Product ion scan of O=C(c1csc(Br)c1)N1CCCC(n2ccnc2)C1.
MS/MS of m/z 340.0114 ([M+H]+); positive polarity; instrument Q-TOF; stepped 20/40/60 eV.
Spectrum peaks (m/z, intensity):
+++, >30%: [188.901	271.976]
++, 5-30%: [81.987	160.906	340.013]
